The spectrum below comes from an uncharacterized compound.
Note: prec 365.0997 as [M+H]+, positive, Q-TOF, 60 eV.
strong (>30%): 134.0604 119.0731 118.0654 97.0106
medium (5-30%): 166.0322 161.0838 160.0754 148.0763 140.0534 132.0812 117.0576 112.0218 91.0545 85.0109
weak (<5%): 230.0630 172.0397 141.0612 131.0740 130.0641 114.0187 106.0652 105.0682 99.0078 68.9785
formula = C17H20N2O3S2
groups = amide, sulfonamide, benzene ring, thiophene
smiles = CCN(Cc1cccs1)S(=O)(=O)c1ccc2c(c1)CCN2C(C)=O
